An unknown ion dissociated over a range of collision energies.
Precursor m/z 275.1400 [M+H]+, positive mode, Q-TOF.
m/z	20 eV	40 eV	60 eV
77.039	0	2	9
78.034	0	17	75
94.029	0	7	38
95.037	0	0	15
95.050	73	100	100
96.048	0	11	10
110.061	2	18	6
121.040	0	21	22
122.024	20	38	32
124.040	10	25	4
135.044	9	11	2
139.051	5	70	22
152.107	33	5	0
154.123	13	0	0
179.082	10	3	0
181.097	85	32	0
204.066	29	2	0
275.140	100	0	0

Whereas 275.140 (C15H19N2O3+) is the most intense fragment under gentle conditions, 95.050 (C6H7O+) prevails under harsh ones.
Fragmentation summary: 181.097 C9H13N2O2+, 179.082 C9H11N2O2+, 154.123 C9H16NO+, 152.107 C9H14NO+, 139.051 C6H7N2O2+, 124.040 C6H6NO2+, 122.024 C6H4NO2+, 121.040 C6H5N2O+
What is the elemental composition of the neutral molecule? C15H18N2O3
Candidate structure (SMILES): Cc1ccc(CN(C(=O)c2ccc(O)nc2)C(C)C)o1
